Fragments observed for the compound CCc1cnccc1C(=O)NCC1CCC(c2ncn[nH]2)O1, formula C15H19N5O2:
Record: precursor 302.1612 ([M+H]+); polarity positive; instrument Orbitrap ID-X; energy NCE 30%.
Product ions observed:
302.1617,26 = C15H20N5O2+
284.1513,10 = C15H18N5O+
152.0820,49 = C7H10N3O+
151.0867,7 = C8H11N2O+
134.0713,33 = C7H8N3+
134.0601,100 = C8H8NO+
124.0871,3 = C6H10N3+
122.0714,4 = C6H8N3+
121.0649,8
108.0557,3 = C5H6N3+
106.0652,5 = C7H8N+
98.0350,10 = C3H4N3O+
